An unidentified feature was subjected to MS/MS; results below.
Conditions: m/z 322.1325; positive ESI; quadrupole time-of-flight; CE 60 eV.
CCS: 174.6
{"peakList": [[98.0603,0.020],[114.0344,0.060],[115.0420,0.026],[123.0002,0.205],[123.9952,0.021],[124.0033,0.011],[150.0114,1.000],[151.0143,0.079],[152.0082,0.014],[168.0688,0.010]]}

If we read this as [M+H]+, the neutral should be 322.1325 - 1.0073 = 321.1252 Da.
Of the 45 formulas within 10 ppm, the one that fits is C16H20ClN3O2 (+2.6 ppm, RDBE 8).
Diagnostic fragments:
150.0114 C8H5ClN+, loss of C8H16N2O2
123.0002 C7H4Cl+, loss of C9H17N3O2
114.0344 C8H4N+, loss of C8H17ClN2O2
Final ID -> CNC(=O)C1(COC)CCCN1Cc1ccc(Cl)cc1C#N | C16H20ClN3O2
